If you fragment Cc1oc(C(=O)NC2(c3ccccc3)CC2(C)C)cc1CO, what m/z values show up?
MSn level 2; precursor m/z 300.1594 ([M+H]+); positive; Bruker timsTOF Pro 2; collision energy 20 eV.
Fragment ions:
121.029, 22 = C7H5O2+; 139.040, 1000 = C7H7O3+; 145.102, 99 = C11H13+; 156.066, 56 = C7H10NO3+; 244.098, 60 = C14H14NO3+; 300.159, 55 = C18H22NO3+
